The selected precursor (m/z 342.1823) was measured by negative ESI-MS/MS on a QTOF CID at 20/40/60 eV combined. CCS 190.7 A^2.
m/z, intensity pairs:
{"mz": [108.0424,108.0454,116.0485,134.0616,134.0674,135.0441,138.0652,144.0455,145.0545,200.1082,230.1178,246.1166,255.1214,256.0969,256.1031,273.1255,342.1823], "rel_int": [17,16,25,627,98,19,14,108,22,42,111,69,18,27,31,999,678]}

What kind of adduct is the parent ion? [M-H]-. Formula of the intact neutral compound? C19H25N3O3. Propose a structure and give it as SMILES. Cc1ccccc1C(=O)NC(c1nc(C(C)C)no1)C1CCOCC1.
